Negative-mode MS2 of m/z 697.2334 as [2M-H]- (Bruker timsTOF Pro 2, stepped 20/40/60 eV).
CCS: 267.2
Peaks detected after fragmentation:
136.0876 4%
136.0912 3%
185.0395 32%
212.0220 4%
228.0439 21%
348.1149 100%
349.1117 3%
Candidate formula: C15H19N5O3S
Functional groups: sulfonamide, urea, benzene ring, pyrazole
Molecular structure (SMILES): NS(=O)(=O)c1cccc(CNC(=O)NC2CCCc3cn[nH]c32)c1
